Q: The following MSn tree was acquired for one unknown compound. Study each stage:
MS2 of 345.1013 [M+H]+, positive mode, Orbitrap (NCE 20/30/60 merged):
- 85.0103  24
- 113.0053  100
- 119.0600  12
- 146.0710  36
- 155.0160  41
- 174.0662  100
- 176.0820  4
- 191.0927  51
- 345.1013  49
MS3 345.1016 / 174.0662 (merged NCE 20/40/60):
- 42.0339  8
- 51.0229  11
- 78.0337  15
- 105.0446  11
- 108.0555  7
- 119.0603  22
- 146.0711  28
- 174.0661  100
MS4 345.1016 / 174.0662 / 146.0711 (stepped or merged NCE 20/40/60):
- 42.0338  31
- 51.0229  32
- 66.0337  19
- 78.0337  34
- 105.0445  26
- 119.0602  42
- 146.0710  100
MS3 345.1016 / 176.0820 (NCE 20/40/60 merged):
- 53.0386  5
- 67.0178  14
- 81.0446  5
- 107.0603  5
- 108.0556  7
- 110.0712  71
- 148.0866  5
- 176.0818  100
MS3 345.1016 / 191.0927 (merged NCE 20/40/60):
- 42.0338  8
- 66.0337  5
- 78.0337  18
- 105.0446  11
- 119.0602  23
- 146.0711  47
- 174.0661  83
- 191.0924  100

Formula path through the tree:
C16H17N4O3S+, minus C7H9NO2S gives C9H8N3O+, minus CO gives C8H8N3+
C16H17N4O3S+, minus C7H7NO2S gives C9H10N3O+
C16H17N4O3S+, minus C7H6O2S gives C9H11N4O+
Formula	C16H16N4O3S
Smiles	Cc1cc2ncc(C(=O)NC(CC(=O)O)c3cccs3)c(C)n2n1
